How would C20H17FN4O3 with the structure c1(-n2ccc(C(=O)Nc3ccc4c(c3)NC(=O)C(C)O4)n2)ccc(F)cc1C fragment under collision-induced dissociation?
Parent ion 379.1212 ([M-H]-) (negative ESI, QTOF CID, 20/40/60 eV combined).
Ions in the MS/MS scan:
379.1213 999
175.0682 474
134.0414 177
323.0958 127
148.0579 67
203.0459 66
336.1171 36
351.1257 34
124.0567 33
